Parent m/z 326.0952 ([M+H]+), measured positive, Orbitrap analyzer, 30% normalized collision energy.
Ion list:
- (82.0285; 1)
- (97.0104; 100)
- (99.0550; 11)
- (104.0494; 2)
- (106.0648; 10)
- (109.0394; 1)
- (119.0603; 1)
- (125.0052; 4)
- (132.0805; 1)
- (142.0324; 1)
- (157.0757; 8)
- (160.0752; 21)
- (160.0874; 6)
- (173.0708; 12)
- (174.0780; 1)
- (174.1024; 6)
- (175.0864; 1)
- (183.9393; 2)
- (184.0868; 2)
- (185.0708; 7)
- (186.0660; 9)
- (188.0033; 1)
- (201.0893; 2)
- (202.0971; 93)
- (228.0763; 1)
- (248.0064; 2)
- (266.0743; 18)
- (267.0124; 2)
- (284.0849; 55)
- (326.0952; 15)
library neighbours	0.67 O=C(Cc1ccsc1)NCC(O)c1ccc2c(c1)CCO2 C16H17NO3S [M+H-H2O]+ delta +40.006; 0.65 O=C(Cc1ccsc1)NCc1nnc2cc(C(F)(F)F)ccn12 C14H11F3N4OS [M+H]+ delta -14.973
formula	C17H15N3O2S
fragments	284.0849 C15H14N3OS+; 266.0743 C15H12N3S+; 202.0971 C11H12N3O+; 186.0660 C10H8N3O+; 185.0708 C11H9N2O+; 160.0752 C10H10NO+; 106.0648 C7H8N+; 97.0104 C5H5S+
smiles	O=C1CC(c2noc(Cc3cccs3)n2)CN1c1ccccc1
